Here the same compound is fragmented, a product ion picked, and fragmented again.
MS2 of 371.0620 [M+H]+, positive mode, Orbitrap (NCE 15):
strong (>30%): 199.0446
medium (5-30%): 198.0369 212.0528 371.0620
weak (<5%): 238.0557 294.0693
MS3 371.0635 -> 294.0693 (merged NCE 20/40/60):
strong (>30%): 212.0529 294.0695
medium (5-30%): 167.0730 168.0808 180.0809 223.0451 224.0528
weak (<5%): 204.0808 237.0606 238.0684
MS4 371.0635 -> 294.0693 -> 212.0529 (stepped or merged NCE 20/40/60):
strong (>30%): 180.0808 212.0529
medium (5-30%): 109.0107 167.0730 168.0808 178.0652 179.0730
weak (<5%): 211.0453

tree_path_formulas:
C17H15N4O2S2+ -(CH3NOS)-> C16H12N3OS+ -(C3H2N2O)-> C13H10NS+
Assigned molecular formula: C17H14N4O2S2. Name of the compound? 2-{[5-(10H-phenothiazin-10-ylmethyl)-1,3,4-oxadiazol-2-yl]sulfanyl}acetamide. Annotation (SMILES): NC(=O)CSc1nnc(CN2c3ccccc3Sc3ccccc32)o1.
